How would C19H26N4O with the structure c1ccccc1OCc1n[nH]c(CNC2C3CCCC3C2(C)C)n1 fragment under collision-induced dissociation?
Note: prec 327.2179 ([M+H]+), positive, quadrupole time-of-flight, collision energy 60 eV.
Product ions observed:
BEGIN PEAKS
65.0394 | 3 <C5H5+>
66.0345 | 5
67.0550 | 18 <C5H7+>
69.0710 | 3 <C5H9+>
77.0395 | 15 <C6H5+>
79.0550 | 52 <C6H7+>
81.0707 | 100 <C6H9+>
82.0412 | 2 <C3H4N3+>
91.0556 | 5 <C7H7+>
93.0706 | 5 <C7H9+>
94.0423 | 3
95.0486 | 7 <C6H7O+>
95.0862 | 8 <C7H11+>
105.0702 | 2 <C8H9+>
107.0501 | 14 <C7H7O+>
END PEAKS
